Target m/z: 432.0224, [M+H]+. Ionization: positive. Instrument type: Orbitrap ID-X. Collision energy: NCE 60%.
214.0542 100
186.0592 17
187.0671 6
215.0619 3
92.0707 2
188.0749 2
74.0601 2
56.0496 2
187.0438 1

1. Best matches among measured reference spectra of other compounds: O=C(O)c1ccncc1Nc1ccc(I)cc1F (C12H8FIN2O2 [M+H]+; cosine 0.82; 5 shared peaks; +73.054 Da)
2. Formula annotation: C15H15FIN3O3
3. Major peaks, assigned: 214.0542 C12H7FN2O+; 187.0671 C11H8FN2+; 186.0592 C11H7FN2+
4. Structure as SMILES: c1(C(=O)NCC(O)CO)ccncc1Nc1ccc(I)cc1F
5. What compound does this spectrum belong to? Pimasertib
